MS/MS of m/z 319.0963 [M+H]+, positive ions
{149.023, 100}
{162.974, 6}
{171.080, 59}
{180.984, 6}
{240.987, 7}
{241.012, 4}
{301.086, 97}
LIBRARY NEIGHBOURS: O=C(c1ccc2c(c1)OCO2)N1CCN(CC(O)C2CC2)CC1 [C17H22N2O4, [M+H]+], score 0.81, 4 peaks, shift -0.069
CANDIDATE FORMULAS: C20H14O4 (-0.6 ppm), C15H15ClN4O2 (+2.1 ppm), C9H19FN2O7S (-2.1 ppm), C10H23O7PS (-3.7 ppm); 40 CHNOPSFCl formulas within 5 ppm
FORMULA: C20H14O4
RDBE: 14
SMILES: O=C(O)c1ccccc1C(=O)c1ccc(O)c(-c2ccccc2)c1
NAME: Fendizoic acid
INSTRUMENT: Orbitrap ID-X
COLLISION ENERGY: NCE 15
